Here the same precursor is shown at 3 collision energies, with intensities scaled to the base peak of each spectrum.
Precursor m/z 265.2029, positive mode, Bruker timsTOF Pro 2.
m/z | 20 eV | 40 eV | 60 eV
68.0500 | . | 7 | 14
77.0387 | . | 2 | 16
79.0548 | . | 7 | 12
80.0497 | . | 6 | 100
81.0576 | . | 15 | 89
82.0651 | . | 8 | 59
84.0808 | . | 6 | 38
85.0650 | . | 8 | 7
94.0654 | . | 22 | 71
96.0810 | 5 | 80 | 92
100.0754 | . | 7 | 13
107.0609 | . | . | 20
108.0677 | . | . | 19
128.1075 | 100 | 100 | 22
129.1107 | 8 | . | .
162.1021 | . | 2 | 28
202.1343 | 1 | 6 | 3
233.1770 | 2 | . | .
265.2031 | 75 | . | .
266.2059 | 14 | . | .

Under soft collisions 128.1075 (C7H14NO+) leads; under hard collisions 80.0497 (C5H6N+) leads.
ADDUCT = [M+H]+
FRAGMENTS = 162.1021 C9H12N3+; 128.1075 C7H14NO+; 108.0677 C6H8N2+; 107.0609 C6H7N2+; 100.0754 C5H10NO+; 96.0810 C6H10N+; 94.0654 C6H8N+; 84.0808 C5H10N+
FORMULA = C14H24N4O
SMILES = COC1CC(CN(C)c2ncc(C)c(C)n2)N(C)C1
